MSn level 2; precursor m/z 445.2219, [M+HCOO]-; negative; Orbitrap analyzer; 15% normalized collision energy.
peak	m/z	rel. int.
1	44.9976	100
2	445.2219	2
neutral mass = 400.2250
formula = C24H32O5
groups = alcohol; benzene ring
name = 7-[(2,6-dihydroxy-2,5,5,8a-tetramethyl-3,4,4a,6,7,8-hexahydro-1H-naphthalen-1-yl)methoxy]chromen-2-one
smiles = CC1(O)CCC2C(C)(C)C(O)CCC2(C)C1COc1ccc2ccc(=O)oc2c1
